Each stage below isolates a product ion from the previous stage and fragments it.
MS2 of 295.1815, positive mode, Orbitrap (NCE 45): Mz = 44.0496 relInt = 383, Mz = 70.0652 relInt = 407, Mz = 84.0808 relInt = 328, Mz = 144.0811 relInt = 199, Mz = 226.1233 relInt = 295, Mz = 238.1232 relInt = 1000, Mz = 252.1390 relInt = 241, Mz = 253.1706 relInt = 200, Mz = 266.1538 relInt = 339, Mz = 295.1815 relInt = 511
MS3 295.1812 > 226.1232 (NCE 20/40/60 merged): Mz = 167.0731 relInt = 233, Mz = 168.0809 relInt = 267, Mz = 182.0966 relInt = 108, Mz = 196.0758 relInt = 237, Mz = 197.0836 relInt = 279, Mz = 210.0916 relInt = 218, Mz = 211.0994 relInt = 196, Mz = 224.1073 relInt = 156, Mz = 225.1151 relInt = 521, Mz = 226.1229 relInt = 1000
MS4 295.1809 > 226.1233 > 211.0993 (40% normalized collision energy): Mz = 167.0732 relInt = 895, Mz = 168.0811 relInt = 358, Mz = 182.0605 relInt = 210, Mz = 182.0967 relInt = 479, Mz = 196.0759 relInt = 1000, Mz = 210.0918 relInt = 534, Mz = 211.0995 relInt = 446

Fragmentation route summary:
C19H23N2O+ -(C4H7N)-> C15H16NO+ -(CH3)-> C14H13NO+
{"adduct": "[M+H]+", "formula": "C19H22N2O", "np_class": "Alkaloids > Tryptophan alkaloids > Aspidosperma type", "smiles": "C1CCC2(CC)CC(=O)n3c4c(c5ccccc53)CCN1C42", "name": "eburnamonine"}
